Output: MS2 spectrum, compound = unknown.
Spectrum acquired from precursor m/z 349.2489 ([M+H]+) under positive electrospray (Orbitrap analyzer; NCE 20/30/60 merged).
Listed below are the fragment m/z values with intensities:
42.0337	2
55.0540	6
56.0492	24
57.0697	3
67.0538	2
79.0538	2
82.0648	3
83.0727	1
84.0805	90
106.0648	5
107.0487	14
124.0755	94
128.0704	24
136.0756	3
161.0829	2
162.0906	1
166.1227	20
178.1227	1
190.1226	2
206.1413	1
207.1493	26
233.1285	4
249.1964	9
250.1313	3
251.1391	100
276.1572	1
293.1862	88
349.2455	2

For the [M+H]+ case the neutral comes to 349.2489 - 1.0073 = 348.2416 Da.
A 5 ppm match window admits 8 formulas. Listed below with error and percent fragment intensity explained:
C20H32N2O3 +0.9 ppm, 95%
C13H32N8OS -1.0 ppm, 82%
C18H34F2N2S +1.6 ppm, 60%
C14H33N6O2P +3.9 ppm, 53%
Under C20H32N2O3, m/z 128.0704 reads as C6H10NO2+; under C13H32N8OS it has no valid formula.
Fragments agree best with C20H32N2O3, which has 6 rings plus double bonds and a +0.9 ppm error.
Breaking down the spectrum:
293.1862 C16H25N2O3+, loss of butene (C4H8)
251.1391 C13H19N2O3+, loss of C7H14
207.1493 C12H19N2O+, loss of C8H14O2
166.1227 C10H16NO+, loss of C10H17NO2
128.0704 C6H10NO2+, loss of C14H23NO
124.0755 C7H10NO+, loss of C13H23NO2
107.0487 C7H7O+, loss of C13H26N2O2
84.0805 C5H10N+, loss of C15H23NO3; tetrahydropyridinium (piperidine type)
56.0492 C3H6N+, loss of C17H27NO3
The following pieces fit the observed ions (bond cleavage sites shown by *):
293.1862 *OC(=O)N1CCC(c2cc(OC(C)C)c(N)cc2C)CC1
251.1391 *OC(=O)N1CCC(c2cc(O*)c(N)cc2C)CC1
207.1493 *Oc1cc(C2CCN(*)CC2)c(C)cc1N
166.1227 *c1cc(OC(C)C)c(N)cc1C
Note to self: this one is Cc1cc(N)c(OC(C)C)cc1C1CCN(C(=O)OC(C)(C)C)CC1, C20H32N2O3.
